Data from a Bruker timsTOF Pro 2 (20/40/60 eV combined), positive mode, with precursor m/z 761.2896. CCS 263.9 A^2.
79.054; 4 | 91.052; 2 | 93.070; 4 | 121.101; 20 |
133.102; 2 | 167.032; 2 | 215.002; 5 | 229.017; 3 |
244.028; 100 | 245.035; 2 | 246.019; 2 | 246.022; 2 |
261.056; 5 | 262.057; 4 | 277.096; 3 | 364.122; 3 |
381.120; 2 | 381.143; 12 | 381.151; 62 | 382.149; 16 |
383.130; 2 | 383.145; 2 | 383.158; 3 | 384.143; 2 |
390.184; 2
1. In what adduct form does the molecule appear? [2M+H]+
2. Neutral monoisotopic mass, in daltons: 380.1406
3. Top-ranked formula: C18H24N2O5S
4. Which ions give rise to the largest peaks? 244.028 C9H10NO5S+; 121.101 C9H13+; 93.070 C7H9+
5. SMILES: COc1ccc(S(N)(=O)=O)c(OC)c1C(=O)N1CC2(CCC2)C1C1CC1
